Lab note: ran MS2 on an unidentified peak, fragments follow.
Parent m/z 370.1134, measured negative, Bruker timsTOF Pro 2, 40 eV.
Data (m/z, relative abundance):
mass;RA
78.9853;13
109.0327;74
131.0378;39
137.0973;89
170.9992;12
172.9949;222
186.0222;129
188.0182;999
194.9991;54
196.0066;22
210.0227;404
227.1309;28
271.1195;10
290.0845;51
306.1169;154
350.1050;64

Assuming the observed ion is [M-H]-, M is 370.1134 + 1.0073 = 371.1207 Da.
Exam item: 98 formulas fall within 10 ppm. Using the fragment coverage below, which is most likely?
C17H22FNO5S +1.1 ppm, 100%
C15H24F3NO2S2 +1.7 ppm, 98%
C19H19FN3O2P +2.1 ppm, 100%
C18H18FN5OS -2.5 ppm, 95%
C18H24ClFNO2P -2.8 ppm, 97%
C17H22FNO5S or C19H19FN3O2P? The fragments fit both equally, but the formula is C17H22FNO5S (+1.1 ppm, RDBE 7).
Candidate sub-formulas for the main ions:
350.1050 C17H20NO5S-, loss of hydrogen fluoride (FH)
306.1169 C16H20NO3S-, loss of CHFO2
210.0227 C9H8NO3S-, loss of C8H13FO2
188.0182 C7H7FNO2S-, loss of C10H14O3
137.0973 C9H13O-, loss of C8H8FNO4S
Proposed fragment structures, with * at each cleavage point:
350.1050 *c1ccc(S(C)(=O)=O)cc1NC(=O)CC1(CC(=O)O)CCCCC1
306.1169 *CC1(CC(=O)Nc2cc(S(C)(=O)=O)ccc2*)CCCCC1
210.0227 *CC(=O)Nc1cc(S(C)(=O)=O)ccc1*
188.0182 *Nc1cc(S(C)(=O)=O)ccc1F
The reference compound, CS(=O)(=O)c1ccc(F)c(NC(=O)CC2(CC(=O)O)CCCCC2)c1, has the formula C17H22FNO5S.
